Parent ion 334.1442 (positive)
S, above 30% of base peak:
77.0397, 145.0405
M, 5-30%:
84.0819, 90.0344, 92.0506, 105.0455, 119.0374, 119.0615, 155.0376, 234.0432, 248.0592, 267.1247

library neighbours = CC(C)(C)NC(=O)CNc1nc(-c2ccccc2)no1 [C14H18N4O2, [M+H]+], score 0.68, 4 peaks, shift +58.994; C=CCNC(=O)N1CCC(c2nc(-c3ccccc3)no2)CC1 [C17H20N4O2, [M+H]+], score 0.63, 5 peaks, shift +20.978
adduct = [M+H]+
candidate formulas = C16H20ClN5O (+3.9 ppm), C11H25FNO7P (+5.0 ppm), C14H24NO6P (+8.4 ppm), C12H26F2NO3PS (+9.1 ppm), C13H20FN3O6 (+9.9 ppm); 55 CHNOPSFCl formulas within 10 ppm
formula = C16H20ClN5O
smiles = NCCN1CCN(c2cnn(-c3ccccc3)c(=O)c2Cl)CC1
instrument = Bruker timsTOF Pro 2
collision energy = 60 eV
